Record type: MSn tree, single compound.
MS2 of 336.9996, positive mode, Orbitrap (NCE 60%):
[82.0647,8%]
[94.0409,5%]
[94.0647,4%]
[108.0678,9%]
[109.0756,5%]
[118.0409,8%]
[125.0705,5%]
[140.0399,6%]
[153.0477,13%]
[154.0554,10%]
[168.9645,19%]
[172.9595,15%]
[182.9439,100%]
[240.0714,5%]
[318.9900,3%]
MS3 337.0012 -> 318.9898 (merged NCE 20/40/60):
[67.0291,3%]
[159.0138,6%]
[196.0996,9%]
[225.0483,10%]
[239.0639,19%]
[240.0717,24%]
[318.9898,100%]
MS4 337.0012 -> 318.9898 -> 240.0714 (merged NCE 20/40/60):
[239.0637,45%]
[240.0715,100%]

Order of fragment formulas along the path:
C14H14BrN2OS+ -(H2O)-> C14H12BrN2S+ -(Br)-> C14H12N2S+
- What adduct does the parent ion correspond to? [M+H]+
- Provide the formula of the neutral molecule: C14H13BrN2OS
- Putative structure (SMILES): c1(C(=O)CSc2nc(C)cc(C)n2)ccc(Br)cc1
